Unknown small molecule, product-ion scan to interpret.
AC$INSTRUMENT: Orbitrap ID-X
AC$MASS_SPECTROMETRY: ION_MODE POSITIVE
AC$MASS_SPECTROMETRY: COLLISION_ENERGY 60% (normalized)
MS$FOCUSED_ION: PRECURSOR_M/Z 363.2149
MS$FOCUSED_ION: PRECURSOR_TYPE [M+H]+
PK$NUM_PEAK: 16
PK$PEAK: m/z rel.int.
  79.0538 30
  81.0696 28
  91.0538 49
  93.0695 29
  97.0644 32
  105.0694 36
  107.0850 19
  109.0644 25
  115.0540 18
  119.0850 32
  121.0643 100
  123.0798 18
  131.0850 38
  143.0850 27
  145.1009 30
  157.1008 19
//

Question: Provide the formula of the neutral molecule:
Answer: C21H30O5
Question: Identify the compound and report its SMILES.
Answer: O=C(CO)C1(O)CCC2C3CCC4=CC(=O)CCC4(C)C3C(O)CC21C
Question: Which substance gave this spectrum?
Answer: hydrocortisone
